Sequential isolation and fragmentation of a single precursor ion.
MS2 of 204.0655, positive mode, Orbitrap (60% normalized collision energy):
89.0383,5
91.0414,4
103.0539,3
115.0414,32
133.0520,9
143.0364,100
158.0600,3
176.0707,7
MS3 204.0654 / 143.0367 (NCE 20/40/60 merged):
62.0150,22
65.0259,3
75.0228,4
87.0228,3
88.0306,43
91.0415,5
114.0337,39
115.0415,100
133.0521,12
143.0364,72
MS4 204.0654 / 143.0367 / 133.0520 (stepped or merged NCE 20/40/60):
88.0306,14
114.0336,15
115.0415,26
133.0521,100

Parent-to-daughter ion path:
C11H10NO3+, minus C2H5O2 gives C9H5NO+
{"adduct": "[M+H]+", "formula": "C11H9NO3", "smiles": "O=C(O)c1cc2ccccc2c(OC)n1", "name": "1-methoxyisoquinoline-3-carboxylic acid"}
